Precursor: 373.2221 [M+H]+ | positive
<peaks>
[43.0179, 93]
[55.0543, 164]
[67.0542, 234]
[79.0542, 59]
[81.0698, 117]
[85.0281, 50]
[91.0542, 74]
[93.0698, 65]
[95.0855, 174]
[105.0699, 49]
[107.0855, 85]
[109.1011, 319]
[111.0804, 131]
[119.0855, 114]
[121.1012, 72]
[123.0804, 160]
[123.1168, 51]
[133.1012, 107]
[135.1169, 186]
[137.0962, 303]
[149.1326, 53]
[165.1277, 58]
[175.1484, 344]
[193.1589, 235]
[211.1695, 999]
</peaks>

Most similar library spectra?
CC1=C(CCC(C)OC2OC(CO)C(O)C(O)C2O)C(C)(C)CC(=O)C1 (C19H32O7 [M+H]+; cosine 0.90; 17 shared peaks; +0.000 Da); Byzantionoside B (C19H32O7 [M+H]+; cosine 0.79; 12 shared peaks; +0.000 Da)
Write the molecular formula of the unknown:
C19H32O7
Assign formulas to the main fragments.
211.1695 C13H23O2+, 193.1589 C13H21O+, 175.1484 C13H19+, 137.0962 C9H13O+, 135.1169 C10H15+, 109.1011 C8H13+, 95.0855 C7H11+, 67.0542 C5H7+
Which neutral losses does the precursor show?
C6H10O5 (an anhydrohexose) to 211.1695; C6H12O6 (a hexose) to 193.1589
Likely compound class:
Lipids and lipid-like molecules > Fatty Acyls > Fatty acyl glycosides
Natural-product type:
Terpenoids; Apocarotenoids
Name:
Megastigm-5-en-4-one 9-glucoside
2D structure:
C1(C)(C)CCC(=O)C(C)=C1CCC(C)OC1OC(CO)C(O)C(O)C1O
Occurrence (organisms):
Lamium album
Which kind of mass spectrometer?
Orbitrap ID-X, MSn scans merged into one pseudo-MS2
Energy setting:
NCE 15/20/40/60 merged
